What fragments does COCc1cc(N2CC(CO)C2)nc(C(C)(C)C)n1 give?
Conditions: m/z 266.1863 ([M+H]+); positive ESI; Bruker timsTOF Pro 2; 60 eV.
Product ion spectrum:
66.0341 271 C4H4N+
80.0495 155
82.0655 136
93.0451 999 C5H5N2+
119.0611 167
120.0585 152
133.0764 191 C8H9N2+
134.0842 345 C8H10N2+
135.0826 226
150.1138 151 C9H14N2+
161.0947 321
162.1028 222 C9H12N3+
178.0994 177 C9H12N3O+
192.1134 288 C10H14N3O+
250.1554 204 C13H20N3O2+
